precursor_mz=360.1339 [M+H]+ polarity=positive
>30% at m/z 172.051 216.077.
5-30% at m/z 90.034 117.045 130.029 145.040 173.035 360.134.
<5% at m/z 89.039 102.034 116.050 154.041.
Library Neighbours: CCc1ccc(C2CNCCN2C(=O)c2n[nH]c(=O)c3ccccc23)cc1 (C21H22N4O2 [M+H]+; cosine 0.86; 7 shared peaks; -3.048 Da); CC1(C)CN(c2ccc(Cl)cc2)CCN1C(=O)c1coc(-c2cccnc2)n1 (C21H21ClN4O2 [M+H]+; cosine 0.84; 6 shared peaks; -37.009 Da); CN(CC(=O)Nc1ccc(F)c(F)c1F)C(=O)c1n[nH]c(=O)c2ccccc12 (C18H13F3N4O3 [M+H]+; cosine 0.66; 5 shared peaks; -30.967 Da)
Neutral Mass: 359.1270
Formula: C21H17N3O3
Smiles: O=C(NCCOc1ccc2ccccc2c1)c1n[nH]c(=O)c2ccccc12
Instrument: Bruker timsTOF Pro 2
Collision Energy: stepped 20/40/60 eV
Ccs: 176.5
